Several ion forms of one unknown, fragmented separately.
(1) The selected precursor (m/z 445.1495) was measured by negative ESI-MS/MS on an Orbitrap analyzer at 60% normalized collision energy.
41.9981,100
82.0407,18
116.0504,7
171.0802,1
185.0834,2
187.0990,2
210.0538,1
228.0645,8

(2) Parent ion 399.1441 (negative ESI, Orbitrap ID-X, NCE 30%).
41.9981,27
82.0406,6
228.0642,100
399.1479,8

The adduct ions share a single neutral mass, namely 400.1513 from 445.1495 as [M+HCOO]-; 400.1514 from 399.1441 as [M-H]-.
{"formula": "C21H19F3N4O", "fragments": "from the [M+HCOO]- precursor, 228.0645 C11H9F3NO-, 116.0504 C8H6N-, 82.0407 C3H4N3-, 41.9981 CNO-", "smiles": "Cc1nc(C(NC(=O)C2CC2c2ccc(C(F)(F)F)cc2)c2ccccc2)n[nH]1", "name": "N-[(5-methyl-1H-1,2,4-triazol-3-yl)(phenyl)methyl]-2-[4-(trifluoromethyl)phenyl]cyclopropane-1-carboxamide"}
